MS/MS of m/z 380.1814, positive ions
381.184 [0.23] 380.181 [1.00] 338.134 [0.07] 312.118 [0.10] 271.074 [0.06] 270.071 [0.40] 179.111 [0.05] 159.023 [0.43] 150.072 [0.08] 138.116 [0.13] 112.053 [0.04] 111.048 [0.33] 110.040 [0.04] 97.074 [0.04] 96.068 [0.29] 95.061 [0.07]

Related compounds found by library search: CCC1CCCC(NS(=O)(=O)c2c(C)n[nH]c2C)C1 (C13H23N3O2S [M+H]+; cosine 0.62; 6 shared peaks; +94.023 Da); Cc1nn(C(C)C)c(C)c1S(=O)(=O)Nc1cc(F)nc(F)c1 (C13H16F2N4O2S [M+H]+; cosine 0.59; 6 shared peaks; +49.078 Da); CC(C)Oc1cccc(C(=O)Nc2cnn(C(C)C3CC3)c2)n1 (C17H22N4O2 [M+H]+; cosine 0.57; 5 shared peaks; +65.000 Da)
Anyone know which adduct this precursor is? [M+H]+
Candidate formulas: C14H29F4N3S2 (+0.6 ppm), C19H26FN3O2S (+3.0 ppm), C21H24F3NO2 (-4.7 ppm), C16H30FN3O2S2 (-5.9 ppm); 75 CHNOPSFCl formulas within 10 ppm
Chemical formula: C19H26FN3O2S
Formula, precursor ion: C19H27FN3O2S+
Total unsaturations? 8
What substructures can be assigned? aniline nitrogen, sulfonamide, benzene ring, pyrazole, aryl fluoride
Elucidated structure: Cc1nn(C(C)C)c(C)c1S(=O)(=O)N(c1ccccc1F)C1CCCC1
Instrument: Bruker timsTOF Pro 2
Energy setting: 20/40/60 eV combined
CCS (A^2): 184.7
